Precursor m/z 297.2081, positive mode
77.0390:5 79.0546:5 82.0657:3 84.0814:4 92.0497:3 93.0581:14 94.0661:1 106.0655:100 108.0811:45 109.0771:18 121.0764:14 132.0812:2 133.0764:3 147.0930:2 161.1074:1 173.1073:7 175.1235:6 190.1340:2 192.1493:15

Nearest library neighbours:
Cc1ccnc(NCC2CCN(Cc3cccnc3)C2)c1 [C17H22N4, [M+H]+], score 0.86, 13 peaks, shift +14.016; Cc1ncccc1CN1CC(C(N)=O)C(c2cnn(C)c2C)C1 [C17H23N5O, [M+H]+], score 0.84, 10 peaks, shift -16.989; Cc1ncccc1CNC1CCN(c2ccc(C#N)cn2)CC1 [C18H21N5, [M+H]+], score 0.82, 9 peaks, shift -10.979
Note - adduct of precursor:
[M+H]+
neutral_monoisotopic_mass:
296.2001
Which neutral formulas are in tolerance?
C18H24N4 (+2.5 ppm), C17H29ClN2 (-3.7 ppm), C8H22F2N10 (+3.8 ppm), C14H30ClFN2O (-7.6 ppm), C12H29ClN4O2 (+9.9 ppm); 13 CHNOPSFCl formulas within 10 ppm
Assigned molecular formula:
C18H24N4
What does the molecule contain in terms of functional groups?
tertiary amine; pyridine; pyrrolidine
Which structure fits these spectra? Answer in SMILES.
Cc1ccnc(NCC2CCN(Cc3cccnc3C)C2)c1
MS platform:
Bruker timsTOF Pro 2
Collision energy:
40 eV
Collision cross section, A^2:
168.0
